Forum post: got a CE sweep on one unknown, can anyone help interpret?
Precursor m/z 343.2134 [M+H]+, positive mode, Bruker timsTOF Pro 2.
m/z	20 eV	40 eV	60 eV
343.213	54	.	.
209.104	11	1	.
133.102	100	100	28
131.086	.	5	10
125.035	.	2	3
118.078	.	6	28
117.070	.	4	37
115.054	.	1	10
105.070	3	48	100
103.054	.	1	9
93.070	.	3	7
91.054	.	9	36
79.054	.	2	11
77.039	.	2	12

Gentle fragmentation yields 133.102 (C10H13+) as the main ion, while stronger fragmentation makes 105.070 (C8H9+) the main ion.
FRAGMENTS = 209.104 C9H13N4O2+; 133.102 C10H13+; 131.086 C10H11+; 118.078 C9H10+; 117.070 C9H9+; 105.070 C8H9+; 91.054 C7H7+; 79.054 C6H7+
FORMULA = C19H26N4O2
SMILES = Cc1n[nH]c(C(=O)N2CCN(Cc3ccc(C(C)C)cc3)CC2)c1O
